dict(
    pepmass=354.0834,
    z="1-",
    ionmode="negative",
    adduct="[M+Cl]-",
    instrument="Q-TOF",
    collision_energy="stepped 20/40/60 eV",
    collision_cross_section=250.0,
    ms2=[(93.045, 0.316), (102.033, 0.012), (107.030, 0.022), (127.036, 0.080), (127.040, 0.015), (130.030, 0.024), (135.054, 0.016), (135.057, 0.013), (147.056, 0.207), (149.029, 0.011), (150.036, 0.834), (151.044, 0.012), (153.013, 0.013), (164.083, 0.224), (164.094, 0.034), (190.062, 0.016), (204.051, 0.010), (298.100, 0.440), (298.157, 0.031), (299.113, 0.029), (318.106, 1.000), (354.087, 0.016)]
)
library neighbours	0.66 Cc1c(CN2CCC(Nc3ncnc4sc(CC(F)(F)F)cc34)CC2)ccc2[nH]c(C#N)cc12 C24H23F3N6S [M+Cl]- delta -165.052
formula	C16H15F2N3O2
fragments	318.106 C16H14F2N3O2-; 298.100 C16H13FN3O2-; 164.083 C8H10N3O-; 150.036 C8H5FNO-; 147.056 C8H7N2O-; 127.036 C7H5F2-; 93.045 C5H5N2-
rdbe	10
smiles	O=C(Cc1c(F)cccc1F)NCCC(=O)Nc1ccncc1
